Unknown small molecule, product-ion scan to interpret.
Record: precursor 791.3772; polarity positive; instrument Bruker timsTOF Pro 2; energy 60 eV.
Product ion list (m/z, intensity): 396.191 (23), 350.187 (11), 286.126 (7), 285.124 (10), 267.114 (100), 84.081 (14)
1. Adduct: [2M+H]+
2. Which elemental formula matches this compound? C22H25N3O4
3. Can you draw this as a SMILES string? c1(C(C)(C)C(=O)Nc2cccc(C(=O)N3CCCCC3C(=O)O)c2)cccnc1
